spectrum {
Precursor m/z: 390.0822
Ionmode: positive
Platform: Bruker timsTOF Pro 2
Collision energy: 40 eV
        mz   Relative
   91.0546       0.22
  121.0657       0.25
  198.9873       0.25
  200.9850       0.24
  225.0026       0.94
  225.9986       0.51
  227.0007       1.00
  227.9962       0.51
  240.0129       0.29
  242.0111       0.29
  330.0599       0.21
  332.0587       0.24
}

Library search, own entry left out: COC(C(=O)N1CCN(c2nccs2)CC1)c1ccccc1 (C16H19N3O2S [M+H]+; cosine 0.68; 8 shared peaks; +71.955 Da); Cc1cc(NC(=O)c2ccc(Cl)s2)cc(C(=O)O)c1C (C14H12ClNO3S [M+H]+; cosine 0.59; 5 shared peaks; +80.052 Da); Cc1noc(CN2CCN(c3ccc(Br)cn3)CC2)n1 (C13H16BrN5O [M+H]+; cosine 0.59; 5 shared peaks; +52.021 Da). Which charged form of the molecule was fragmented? [M+H]+. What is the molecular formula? C18H20BrN3O2. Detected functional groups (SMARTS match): amide; methoxy; benzene ring; pyridine; piperazine; aryl bromide. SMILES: COC(C(=O)N1CCN(c2ccc(Br)cn2)CC1)c1ccccc1.
